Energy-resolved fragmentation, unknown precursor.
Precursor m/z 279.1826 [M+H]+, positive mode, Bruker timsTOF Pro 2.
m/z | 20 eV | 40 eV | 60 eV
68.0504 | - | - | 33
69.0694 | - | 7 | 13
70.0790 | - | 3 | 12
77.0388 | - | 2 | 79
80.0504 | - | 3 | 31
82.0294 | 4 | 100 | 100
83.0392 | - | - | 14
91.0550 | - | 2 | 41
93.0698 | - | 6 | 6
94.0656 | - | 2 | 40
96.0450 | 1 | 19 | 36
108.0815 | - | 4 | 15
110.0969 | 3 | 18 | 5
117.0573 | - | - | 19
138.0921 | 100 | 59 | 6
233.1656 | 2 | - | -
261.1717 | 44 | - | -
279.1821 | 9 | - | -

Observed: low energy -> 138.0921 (C8H12NO+) base peak; high energy -> 82.0294 (C4H4NO+) base peak.
What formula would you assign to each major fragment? 261.1717 C14H21N4O+, 138.0921 C8H12NO+, 110.0969 C7H12N+, 108.0815 C7H10N+, 94.0656 C6H8N+, 83.0392 C4H5NO+, 82.0294 C4H4NO+, 80.0504 C5H6N+. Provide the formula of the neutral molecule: C14H22N4O2. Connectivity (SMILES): C(c1cn(Cc2coc(C(C)(C)C)n2)nn1)C(C)(C)O.
